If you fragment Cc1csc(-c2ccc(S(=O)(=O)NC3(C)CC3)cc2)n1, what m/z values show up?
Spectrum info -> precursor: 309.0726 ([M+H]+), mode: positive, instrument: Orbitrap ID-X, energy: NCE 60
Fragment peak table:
207.0346|92; 175.0448|1000 [C10H9NS+]; 174.0371|118 [C10H8NS+]; 104.0492|37; 72.0027|239; 70.9948|104; 70.0650|65 [C4H8N+]
